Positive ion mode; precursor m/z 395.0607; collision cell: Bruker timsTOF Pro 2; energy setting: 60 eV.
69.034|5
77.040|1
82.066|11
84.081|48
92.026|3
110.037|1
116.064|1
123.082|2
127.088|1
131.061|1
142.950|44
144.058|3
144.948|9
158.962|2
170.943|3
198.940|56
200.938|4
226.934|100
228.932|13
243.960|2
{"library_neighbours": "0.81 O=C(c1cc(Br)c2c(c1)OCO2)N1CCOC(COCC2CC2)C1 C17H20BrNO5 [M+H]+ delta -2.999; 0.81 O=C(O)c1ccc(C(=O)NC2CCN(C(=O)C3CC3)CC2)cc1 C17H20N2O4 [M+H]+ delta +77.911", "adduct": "[M+H]+", "formula": "C17H19BrN2O4", "fragments": "226.934 C8H4BrO3+, 198.940 C7H4BrO2+, 84.081 C5H10N+", "diagnostic_ions": "84.081 = tetrahydropyridinium (piperidine type)", "groups": "carboxylic acid; amide; benzene ring; piperidine; aryl bromide", "smiles": "O=C(O)c1cc(Br)cc(C(=O)NC2CCN(C(=O)C3CC3)CC2)c1"}
